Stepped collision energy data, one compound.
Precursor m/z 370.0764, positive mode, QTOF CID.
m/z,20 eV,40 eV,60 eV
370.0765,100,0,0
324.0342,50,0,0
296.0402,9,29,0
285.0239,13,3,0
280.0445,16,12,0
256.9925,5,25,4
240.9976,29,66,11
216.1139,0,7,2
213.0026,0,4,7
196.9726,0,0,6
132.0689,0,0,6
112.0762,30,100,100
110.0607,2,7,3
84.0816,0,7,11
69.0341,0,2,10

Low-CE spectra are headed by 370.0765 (C15H21BrN3O3+); high-CE spectra are headed by 112.0762 (C6H10NO+).
Give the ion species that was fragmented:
[M+H]+
Key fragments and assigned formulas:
324.0342 C13H15BrN3O2+; 296.0402 C12H15BrN3O+; 285.0239 C11H14BrN2O2+; 280.0445 C12H15BrN3+; 256.9925 C9H10BrN2O2+; 240.9976 C9H10BrN2O+; 112.0762 C6H10NO+; 84.0816 C5H10N+
Neutral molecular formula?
C15H20BrN3O3
Write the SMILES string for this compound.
N1(CCN(C)c2ccc(Br)c(C(=O)OCC)n2)CCCC1=O
